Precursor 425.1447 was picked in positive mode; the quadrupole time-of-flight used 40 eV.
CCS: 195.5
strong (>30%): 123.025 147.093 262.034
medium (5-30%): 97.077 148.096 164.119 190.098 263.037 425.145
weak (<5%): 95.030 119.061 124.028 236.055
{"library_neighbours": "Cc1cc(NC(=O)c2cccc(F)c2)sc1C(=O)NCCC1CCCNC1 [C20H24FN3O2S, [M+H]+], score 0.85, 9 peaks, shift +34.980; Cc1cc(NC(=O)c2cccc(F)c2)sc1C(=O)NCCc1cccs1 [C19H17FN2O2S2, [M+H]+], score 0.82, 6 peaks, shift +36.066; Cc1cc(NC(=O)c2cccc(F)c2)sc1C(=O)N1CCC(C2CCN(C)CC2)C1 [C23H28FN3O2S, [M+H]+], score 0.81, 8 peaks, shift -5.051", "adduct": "[M+H]+", "formula": "C22H21FN4O2S", "fragments": "262.034 C13H9FNO2S+, 236.055 C12H11FNOS+, 123.025 C7H4FO+, 95.030 C6H4F+", "name": "N-[2-(2-cyclopropylpyrimidin-5-yl)ethyl]-5-(3-fluorobenzamido)-3-methylthiophene-2-carboxamide", "smiles": "Cc1cc(NC(=O)c2cccc(F)c2)sc1C(=O)NCCc1cnc(C2CC2)nc1"}
